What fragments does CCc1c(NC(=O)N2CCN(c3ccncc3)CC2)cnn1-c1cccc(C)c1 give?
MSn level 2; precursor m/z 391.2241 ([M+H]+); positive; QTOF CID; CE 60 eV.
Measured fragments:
79.042 | 5 / 80.050 | 7 / 93.058 | 16 / 94.065 | 10 / 95.061 | 7 / 107.061 | 18 / 121.076 | 48 / 135.092 | 6 / 164.118 | 100 / 185.108 | 6 / 200.082 | 4 / 213.091 | 10 / 228.114 | 8
CCS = 201.2
